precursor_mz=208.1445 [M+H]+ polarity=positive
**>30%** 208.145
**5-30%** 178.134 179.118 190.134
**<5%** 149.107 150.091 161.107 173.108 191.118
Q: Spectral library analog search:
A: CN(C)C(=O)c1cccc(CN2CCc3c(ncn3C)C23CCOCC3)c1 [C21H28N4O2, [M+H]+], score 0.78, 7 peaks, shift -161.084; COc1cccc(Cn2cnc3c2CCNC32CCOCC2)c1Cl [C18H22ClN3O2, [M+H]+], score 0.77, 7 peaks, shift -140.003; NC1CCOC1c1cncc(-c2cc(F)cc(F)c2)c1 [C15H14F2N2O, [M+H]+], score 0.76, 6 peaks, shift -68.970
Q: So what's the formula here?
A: C11H17N3O
Q: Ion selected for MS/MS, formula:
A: C11H18N3O+
Q: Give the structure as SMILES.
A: Cn1cnc2c1CCNC21CCOCC1
Q: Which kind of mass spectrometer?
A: Orbitrap ID-X
Q: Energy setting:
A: NCE 20%
